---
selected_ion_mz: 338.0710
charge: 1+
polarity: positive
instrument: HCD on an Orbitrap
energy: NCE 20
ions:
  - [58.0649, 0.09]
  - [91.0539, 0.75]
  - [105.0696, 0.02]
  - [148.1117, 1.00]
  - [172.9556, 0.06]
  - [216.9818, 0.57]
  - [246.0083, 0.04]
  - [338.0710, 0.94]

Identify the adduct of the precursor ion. [M+H]+. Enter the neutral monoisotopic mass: 337.0636. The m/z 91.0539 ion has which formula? C7H7+. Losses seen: C7H8 (toluene) to 246.0083. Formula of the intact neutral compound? C17H17Cl2NO2. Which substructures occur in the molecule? ester; tertiary amine; benzene ring; aryl chloride. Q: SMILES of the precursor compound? N(C)(CCOC(=O)c1ccc(Cl)cc1Cl)Cc1ccccc1.
